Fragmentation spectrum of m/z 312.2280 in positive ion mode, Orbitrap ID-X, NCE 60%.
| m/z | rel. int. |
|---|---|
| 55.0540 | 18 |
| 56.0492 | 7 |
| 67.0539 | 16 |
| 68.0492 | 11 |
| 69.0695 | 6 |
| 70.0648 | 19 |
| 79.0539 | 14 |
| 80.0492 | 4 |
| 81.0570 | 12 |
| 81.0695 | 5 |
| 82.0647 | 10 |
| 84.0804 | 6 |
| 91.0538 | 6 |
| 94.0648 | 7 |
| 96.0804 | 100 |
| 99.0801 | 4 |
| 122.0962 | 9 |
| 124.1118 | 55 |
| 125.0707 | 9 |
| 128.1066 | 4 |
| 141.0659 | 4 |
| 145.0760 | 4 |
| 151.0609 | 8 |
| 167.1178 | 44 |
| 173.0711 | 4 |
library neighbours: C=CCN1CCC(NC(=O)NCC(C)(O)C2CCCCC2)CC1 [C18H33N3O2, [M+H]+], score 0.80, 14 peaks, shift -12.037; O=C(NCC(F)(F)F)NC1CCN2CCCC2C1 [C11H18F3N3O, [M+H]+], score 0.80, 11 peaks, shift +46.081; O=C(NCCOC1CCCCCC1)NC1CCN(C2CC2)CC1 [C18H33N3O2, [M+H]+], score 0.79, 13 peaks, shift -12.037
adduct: [M+H]+
candidate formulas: C14H31F2N3S (+0.2 ppm), C16H29N3O3 (-0.5 ppm), C10H30N7O2P (+2.8 ppm), C9H26FN9O2 (+4.4 ppm); 7 CHNOPSFCl formulas within 5 ppm
formula: C16H29N3O3
rdbe: 4
smiles: COCC1(O)CCN(C(=O)NC2CCN(C3CC3)CC2)CC1
